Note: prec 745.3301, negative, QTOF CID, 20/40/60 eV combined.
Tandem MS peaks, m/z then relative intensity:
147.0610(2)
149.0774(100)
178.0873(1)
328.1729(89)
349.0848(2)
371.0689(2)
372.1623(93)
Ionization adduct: [2M-H]-. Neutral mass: 373.1689. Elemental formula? C21H24FNO4. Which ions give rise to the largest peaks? 149.0774 C10H10F-. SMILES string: COc1cc(OC)cc(C(C(=O)O)N2CCc3ccc(F)cc3C(C)C2)c1.
